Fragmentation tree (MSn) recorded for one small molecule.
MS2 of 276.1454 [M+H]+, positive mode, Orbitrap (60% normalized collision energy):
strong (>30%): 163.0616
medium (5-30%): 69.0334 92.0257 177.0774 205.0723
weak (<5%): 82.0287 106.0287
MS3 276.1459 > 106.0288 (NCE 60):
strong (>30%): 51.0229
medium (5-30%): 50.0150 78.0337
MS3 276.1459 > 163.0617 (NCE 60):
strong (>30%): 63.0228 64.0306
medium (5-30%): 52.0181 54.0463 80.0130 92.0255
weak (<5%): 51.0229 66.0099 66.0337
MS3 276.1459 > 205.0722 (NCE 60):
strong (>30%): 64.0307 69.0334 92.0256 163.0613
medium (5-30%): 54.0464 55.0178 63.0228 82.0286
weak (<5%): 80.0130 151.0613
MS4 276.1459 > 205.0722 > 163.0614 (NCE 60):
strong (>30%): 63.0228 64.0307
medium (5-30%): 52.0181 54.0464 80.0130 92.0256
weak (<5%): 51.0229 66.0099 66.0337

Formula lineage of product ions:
C13H18N5O2+ -(C6H11NO)-> C7H7N4O+
C13H18N5O2+ -(C4H9N)-> C9H9N4O2+ -(C2H2O)-> C7H7N4O+
Assigned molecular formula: C13H17N5O2. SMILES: COc1ccc2nnc(CCC(=O)N3CCCC3)n2n1.
